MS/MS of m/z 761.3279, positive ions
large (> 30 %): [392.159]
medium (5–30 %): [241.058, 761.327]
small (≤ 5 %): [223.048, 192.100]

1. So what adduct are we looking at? [2M+Na]+
2. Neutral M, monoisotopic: 369.1689
3. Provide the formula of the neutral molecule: C20H23N3O4
4. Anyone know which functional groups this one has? carboxylic acid, amide, benzene ring, pyrrolidine
5. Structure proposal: Cc1nn(CC(=O)N2C(C(=O)O)CC3CCCCC32)c(=O)c2ccccc12
6. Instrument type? Bruker timsTOF Pro 2
7. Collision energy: stepped 20/40/60 eV
8. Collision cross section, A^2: 259.5
